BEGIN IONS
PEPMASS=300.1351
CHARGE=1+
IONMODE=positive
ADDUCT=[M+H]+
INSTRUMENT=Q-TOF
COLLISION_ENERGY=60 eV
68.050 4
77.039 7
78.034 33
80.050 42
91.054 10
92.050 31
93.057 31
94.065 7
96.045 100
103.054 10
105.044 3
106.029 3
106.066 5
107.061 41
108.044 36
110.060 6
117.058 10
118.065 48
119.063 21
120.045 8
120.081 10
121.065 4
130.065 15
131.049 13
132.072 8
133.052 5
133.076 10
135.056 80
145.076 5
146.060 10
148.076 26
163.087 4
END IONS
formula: C16H17N3O3
smiles: O=C(COc1cccnc1)NC1CCOC1c1cccnc1
